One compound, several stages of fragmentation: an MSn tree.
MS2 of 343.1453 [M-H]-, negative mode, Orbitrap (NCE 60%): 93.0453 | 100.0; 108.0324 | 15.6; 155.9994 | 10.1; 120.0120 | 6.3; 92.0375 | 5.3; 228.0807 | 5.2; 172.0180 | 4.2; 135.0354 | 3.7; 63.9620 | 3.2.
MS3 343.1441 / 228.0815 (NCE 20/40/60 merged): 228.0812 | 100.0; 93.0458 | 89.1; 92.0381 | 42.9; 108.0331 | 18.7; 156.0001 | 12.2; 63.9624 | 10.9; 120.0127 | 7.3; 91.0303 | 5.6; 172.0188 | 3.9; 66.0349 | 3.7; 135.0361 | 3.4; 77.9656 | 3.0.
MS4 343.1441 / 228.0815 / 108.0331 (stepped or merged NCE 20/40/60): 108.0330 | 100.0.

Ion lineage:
C14H23N4O4S-, minus C5H9NO2 gives C9H14N3O2S-
formula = C14H24N4O4S
smiles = CCC(CO)NC(=O)Nc1ccc(S(=O)(=O)NC(C)(C)C)cn1
